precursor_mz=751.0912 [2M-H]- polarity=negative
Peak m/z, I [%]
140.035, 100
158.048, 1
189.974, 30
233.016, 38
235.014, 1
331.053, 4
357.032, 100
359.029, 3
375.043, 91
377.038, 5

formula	C14H17ClN2O6S
fragments	357.032 C14H14ClN2O5S-, 189.974 C6H5ClNO2S-, 140.035 C6H6NO3-
groups	carboxylic acid; amide; sulfonamide; benzene ring; aryl chloride
smiles	O=C(O)C1CCC(C(=O)NCCNS(=O)(=O)c2cccc(Cl)c2)O1
instrument	Bruker timsTOF Pro 2
collision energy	60 eV
ccs	249.4
